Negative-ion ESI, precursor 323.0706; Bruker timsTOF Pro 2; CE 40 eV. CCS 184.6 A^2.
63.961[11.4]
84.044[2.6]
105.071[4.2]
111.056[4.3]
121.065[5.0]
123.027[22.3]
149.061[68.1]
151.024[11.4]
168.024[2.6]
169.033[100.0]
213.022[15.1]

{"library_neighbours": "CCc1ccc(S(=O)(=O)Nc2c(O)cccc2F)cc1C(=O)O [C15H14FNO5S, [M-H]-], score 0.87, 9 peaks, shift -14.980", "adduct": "[M-H]-", "candidate_formulas": "C14H16N2O5S (-0.4 ppm), C13H22FO2PS2 (-1.3 ppm), C11H17ClF4O4 (+8.4 ppm); 87 CHNOPSFCl formulas within 10 ppm", "formula": "C14H16N2O5S", "fragments": "213.022 C9H9O4S-; 169.033 C8H9O2S-; 149.061 C9H9O2-; 123.027 C7H7S-; 63.961 O2S-", "rdbe": "8", "smiles": "CCc1oncc1NS(=O)(=O)c1cc(C)c(C)c(C(=O)O)c1", "name": "5-[(5-ethyl-1,2-oxazol-4-yl)sulfamoyl]-2,3-dimethylbenzoic acid"}
